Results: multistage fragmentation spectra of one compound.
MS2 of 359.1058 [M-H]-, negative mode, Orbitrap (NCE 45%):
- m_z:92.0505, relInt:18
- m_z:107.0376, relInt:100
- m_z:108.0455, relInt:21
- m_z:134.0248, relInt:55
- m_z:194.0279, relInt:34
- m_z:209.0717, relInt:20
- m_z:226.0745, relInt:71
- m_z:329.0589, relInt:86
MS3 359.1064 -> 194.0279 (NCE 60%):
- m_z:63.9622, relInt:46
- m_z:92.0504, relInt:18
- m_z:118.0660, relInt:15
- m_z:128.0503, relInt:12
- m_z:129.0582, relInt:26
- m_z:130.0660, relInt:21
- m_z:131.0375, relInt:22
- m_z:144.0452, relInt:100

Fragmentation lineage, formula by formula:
C18H19N2O4S- -(C9H11NO2)-> C9H8NO2S-
1. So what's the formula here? C18H20N2O4S
2. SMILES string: CCOc1ccccc1NC(=O)c1ccccc1NS(=O)(=O)C1CC1
